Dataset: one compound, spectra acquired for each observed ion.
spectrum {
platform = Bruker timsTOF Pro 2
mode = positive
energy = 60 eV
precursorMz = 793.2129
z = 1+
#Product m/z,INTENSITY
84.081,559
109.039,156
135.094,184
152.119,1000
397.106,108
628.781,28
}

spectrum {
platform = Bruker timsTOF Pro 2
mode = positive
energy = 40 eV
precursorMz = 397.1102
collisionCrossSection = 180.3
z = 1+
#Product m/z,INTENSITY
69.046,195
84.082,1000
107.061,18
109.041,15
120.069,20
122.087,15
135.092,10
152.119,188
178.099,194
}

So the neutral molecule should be 396.1028 from 793.2129 as [2M+H]+, 396.1029 from 397.1102 as [M+H]+.
FORMULA	C17H21ClN4O3S
FRAGMENTS	from the [2M+H]+ precursor, 152.119 C8H14N3+, 84.081 C5H10N+
NAME	N-[(3-chloro-4-methanesulfonylphenyl)methyl]-2-(1H-imidazol-2-yl)piperidine-1-carboxamide
SMILES	CS(=O)(=O)c1ccc(CNC(=O)N2CCCCC2c2ncc[nH]2)cc1Cl
